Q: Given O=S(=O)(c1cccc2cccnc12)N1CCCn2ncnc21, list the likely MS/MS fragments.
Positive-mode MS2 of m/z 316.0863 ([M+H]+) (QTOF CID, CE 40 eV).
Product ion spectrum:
peakList = [(97.064,0.02),(101.040,0.04),(109.052,0.02),(123.068,0.22),(124.075,0.24),(128.050,1.00),(129.058,0.47),(170.072,0.04),(176.017,0.04),(192.012,0.14),(224.094,0.03)]
